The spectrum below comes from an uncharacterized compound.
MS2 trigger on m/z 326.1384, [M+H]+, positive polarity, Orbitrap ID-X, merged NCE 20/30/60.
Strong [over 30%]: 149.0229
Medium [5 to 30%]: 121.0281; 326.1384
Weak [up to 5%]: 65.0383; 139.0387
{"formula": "C19H19NO4", "smiles": "c1cccc2c1CC(CN(C)C(=O)c1ccc3c(c1)OCO3)OC2"}
